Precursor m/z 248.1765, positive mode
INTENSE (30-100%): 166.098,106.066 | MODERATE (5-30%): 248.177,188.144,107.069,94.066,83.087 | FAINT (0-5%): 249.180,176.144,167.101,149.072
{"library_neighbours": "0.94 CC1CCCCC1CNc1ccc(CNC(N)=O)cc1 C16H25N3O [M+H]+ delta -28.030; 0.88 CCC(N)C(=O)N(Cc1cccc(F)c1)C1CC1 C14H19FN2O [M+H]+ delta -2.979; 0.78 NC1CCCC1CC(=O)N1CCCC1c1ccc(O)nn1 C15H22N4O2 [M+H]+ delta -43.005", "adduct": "[M+H]+", "candidate_formulas": "C11H22FN3O2 (-1.5 ppm), C14H21N3O (+3.1 ppm), C13H26ClNO (-4.3 ppm), C7H18FN9 (+9.3 ppm); 5 CHNOPSFCl formulas within 10 ppm", "formula": "C14H21N3O", "fragments": "188.144 C13H18N+, 166.098 C8H12N3O+, 106.066 C7H8N+", "rdbe": "6", "smiles": "NC(=O)NCc1ccc(NC2CCCCC2)cc1", "name": "{[4-(cyclohexylamino)phenyl]methyl}urea", "instrument": "Bruker timsTOF Pro 2", "collision_energy": "20 eV", "ccs": "165.7"}
